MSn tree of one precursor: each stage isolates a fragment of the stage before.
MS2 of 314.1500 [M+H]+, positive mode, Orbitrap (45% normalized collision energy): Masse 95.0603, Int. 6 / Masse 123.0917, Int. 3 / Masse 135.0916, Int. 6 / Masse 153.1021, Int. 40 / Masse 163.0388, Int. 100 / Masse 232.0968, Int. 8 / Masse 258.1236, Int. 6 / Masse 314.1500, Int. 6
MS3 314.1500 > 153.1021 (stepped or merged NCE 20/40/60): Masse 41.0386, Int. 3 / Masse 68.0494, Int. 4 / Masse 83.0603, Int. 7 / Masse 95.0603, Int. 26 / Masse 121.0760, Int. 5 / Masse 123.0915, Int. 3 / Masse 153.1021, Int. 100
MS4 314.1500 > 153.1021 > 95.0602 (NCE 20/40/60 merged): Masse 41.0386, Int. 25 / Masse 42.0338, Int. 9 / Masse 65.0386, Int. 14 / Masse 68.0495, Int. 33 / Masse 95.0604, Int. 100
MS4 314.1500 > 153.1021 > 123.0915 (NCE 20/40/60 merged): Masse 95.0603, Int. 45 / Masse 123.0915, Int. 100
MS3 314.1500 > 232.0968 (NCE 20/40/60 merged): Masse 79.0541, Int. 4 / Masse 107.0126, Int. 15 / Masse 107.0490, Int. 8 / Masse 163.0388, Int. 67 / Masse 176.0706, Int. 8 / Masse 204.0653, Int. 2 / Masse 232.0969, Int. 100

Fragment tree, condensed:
C17H20N3O3+ -(C4H6N2)-> C13H14NO3+
{"formula": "C17H19N3O3", "smiles": "Cc1cnn(CC2CN(C(=O)c3cccc4c3OCCO4)C2)c1", "name": "1-{[1-(2,3-dihydro-1,4-benzodioxine-5-carbonyl)azetidin-3-yl]methyl}-4-methyl-1H-pyrazole"}
